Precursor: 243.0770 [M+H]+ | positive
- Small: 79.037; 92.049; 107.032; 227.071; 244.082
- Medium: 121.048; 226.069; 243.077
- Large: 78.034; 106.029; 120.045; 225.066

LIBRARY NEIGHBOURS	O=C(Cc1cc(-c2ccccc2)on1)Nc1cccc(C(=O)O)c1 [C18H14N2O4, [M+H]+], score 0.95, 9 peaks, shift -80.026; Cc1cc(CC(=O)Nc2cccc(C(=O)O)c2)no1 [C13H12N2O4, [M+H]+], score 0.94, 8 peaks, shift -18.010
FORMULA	C13H10N2O3
NAME	4-(pyridine-2-amido)benzoic acid
SMILES	O=C(O)c1ccc(NC(=O)c2ccccn2)cc1
INSTRUMENT	Bruker timsTOF Pro 2
COLLISION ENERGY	20 eV
CCS	157.8
